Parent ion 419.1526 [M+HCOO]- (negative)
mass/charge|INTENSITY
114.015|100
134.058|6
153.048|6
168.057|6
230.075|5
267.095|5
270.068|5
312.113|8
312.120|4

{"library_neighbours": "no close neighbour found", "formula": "C19H20F2N4O2", "precursor_ion": "C20H21F2N4O4-", "fragments": "114.015 C5H2F2N-", "smiles": "CC(NC(=O)N1CC2CC(C1)c1cccc(=O)n1C2)c1c(F)cncc1F", "instrument": "Bruker timsTOF Pro 2", "collision_energy": "40 eV", "ccs": "189.6"}
